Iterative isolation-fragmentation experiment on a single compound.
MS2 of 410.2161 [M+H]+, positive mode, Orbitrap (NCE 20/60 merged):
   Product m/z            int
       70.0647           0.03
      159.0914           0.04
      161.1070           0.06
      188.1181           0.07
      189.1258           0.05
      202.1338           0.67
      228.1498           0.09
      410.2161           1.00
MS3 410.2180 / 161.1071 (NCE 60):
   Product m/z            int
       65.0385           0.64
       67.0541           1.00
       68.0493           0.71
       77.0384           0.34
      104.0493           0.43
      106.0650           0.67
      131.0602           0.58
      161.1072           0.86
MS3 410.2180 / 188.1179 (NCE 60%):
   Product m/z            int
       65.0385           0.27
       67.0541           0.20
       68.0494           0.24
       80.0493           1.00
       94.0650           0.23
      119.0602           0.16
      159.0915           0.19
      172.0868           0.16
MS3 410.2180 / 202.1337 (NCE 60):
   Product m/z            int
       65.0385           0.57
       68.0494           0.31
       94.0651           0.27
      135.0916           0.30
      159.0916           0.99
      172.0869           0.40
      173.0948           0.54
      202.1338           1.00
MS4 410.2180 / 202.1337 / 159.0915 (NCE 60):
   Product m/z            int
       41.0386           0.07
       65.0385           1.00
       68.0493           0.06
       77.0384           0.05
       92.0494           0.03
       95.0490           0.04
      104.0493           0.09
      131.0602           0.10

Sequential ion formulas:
C20H27F3N5O+, minus C10H14F3N3O gives C10H13N2+
C20H27F3N5O+, minus C9H13F3N2O gives C11H14N3+
C20H27F3N5O+, minus C8H11F3N2O gives C12H16N3+, minus C2H5N gives C10H11N2+
Neutral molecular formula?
C20H26F3N5O
In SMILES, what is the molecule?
O=C1C(N2CCN(c3nc(C4CC4)nc4c3CCC4)CC2)CCN1CC(F)(F)F
